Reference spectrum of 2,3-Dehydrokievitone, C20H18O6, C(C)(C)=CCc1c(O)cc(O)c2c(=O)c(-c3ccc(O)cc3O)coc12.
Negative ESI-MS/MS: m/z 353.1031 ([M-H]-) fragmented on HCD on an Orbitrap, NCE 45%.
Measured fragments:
- strong (>30%): 151.076 175.039 285.112 298.047 353.102
- medium (5-30%): 133.029 133.065 149.024 164.011 199.039 201.018 240.042 267.102 284.032 297.040 309.112
